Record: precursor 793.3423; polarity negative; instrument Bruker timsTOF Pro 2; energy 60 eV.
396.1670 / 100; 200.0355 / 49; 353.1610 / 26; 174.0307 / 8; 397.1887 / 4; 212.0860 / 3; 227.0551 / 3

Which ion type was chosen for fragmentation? [2M-H]-
Based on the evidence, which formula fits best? C20H23N5O4
Report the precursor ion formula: C40H45N10O8-
SMILES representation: O=C1CCC(c2noc(-c3cccc4[nH]c(=O)[nH]c34)n2)CN1CC1CCOCC1
